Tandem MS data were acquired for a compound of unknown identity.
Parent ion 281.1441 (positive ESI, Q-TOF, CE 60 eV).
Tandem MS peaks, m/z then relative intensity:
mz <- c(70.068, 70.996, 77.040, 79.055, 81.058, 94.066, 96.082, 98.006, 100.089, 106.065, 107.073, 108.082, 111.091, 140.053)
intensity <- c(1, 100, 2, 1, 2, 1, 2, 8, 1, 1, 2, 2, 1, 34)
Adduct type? [M+H]+. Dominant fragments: 140.053 C7H10NS+; 98.006 C4H4NS+. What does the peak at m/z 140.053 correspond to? C7H10NS+. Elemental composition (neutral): C13H20N4OS. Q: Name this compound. 5-(2-methylpropyl)-N-{[2-(propan-2-yl)-1,3-thiazol-4-yl]methyl}-1,3,4-oxadiazol-2-amine. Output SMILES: CC(C)Cc1nnc(NCc2csc(C(C)C)n2)o1.
